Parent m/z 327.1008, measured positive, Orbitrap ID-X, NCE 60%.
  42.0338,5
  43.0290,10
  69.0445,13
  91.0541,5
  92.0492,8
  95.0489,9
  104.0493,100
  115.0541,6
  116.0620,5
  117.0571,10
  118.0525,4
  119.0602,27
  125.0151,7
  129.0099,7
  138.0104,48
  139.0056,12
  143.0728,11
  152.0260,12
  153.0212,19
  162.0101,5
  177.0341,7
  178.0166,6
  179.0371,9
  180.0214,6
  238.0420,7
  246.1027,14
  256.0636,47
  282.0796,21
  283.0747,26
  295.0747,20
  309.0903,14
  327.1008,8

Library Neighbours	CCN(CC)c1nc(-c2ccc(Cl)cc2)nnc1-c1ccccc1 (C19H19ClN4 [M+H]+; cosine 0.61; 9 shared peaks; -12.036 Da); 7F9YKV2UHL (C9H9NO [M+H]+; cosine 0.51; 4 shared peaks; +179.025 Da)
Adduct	[M+H]+
Neutral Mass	326.0934
Formula	C17H15ClN4O
Fragments	309.0903 C17H14ClN4+; 295.0747 C16H12ClN4+; 283.0747 C15H12ClN4+; 246.1027 C16H12N3+; 125.0151 C7H6Cl+; 42.0338 C2H4N+
Rdbe	12
Groups	alcohol; benzene ring; aryl chloride
Smiles	OCCNc1nc(-c2ccccc2)nnc1-c1ccc(Cl)cc1
